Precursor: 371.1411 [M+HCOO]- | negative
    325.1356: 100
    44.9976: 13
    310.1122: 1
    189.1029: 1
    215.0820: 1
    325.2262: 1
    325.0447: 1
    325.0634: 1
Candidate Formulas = C19H19FN2O2 (-0.5 ppm), C10H21F2N6O2P (-0.8 ppm), C21H23ClO (-2.6 ppm), C16H20F2N2O3 (-4.0 ppm); 22 CHNOPSFCl formulas within 5 ppm
Formula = C19H19FN2O2
Fragments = 325.1356 C19H18FN2O2-
Neutral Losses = CH2O2 (formic acid from the adduct) to 325.1356
Smiles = c1(CC(=O)NCCc2c[nH]c3ccc(OC)cc23)ccc(F)cc1
Instrument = Orbitrap ID-X
Collision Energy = NCE 20%
